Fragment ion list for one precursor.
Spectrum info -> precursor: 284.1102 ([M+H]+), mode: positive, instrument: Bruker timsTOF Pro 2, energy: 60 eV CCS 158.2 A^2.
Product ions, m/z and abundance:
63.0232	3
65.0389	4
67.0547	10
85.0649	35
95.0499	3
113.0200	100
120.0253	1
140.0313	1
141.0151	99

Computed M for [M+H]+: 284.1102 - 1.0073 = 283.1029
Accurate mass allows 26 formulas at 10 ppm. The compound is C14H15F2NO3 (+3.3 ppm, 7 rings plus double bonds).
Interpreting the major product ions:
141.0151 C7H3F2O+, loss of C7H13NO2
113.0200 C6H3F2+, loss of C8H13NO3
85.0649 C5H9O+, loss of C9H7F2NO2
67.0547 C5H7+, loss of C9H9F2NO3
65.0389 C5H5+, loss of C9H11F2NO3
Proposed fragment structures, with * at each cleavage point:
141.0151 *C(=O)c1ccc(F)cc1F
113.0200 *c1ccc(F)cc1F
67.0547 *CC(*)C1CC1
65.0389 *CC(*)C1CC1
Formula C14H15F2NO3 - structure COC(=O)CC(NC(=O)c1ccc(F)cc1F)C1CC1.
